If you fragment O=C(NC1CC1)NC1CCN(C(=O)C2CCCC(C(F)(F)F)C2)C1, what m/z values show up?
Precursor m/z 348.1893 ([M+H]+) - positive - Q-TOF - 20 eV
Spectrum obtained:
87.0923 6 C4H11N2+
170.1293 10 C8H16N3O+
228.1136 6
265.1527 100 C12H20F3N2O+
291.1321 14 C13H18F3N2O2+
348.1898 86 C16H25F3N3O2+
CCS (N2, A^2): 180.3
